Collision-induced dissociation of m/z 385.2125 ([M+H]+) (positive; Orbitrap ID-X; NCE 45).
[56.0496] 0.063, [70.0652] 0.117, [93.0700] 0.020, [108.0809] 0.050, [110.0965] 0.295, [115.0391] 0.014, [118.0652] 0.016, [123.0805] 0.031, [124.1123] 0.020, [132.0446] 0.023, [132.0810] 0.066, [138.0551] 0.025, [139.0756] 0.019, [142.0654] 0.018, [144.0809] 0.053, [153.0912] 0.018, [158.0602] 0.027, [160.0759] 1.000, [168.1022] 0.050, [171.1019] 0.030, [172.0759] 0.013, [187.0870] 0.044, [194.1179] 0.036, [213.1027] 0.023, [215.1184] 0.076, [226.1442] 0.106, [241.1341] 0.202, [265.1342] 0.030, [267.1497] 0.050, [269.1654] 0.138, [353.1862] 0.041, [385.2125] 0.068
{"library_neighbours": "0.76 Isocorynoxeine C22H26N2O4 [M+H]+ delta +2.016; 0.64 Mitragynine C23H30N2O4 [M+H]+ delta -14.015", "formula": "C22H28N2O4", "fragments": "269.1654 C17H21N2O+; 241.1341 C15H17N2O+; 226.1442 C12H20NO3+; 215.1184 C13H15N2O+; 160.0759 C10H10NO+; 132.0810 C9H10N+; 110.0965 C7H12N+; 70.0652 C4H8N+", "class": "Organoheterocyclic compounds / Indolizidines", "smiles": "CCC1CN2CCC3(C(=O)Nc4ccccc43)C2CC1C(=COC)C(=O)OC"}
